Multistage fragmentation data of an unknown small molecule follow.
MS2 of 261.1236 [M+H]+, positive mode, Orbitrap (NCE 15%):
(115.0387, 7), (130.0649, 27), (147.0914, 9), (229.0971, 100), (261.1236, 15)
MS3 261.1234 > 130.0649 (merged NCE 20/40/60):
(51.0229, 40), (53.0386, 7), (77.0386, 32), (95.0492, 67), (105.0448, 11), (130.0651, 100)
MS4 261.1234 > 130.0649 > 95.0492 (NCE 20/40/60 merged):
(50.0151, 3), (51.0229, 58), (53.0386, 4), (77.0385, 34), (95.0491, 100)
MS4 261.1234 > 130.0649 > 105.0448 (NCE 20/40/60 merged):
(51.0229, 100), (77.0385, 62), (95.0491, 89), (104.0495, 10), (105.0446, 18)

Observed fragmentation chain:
C14H17N2O3+ -(C5H9NO3)-> C9H8N+
So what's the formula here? C14H16N2O3
Structural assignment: O=C(CCC(=O)N1CCC(c2ccccc2)=N1)OC
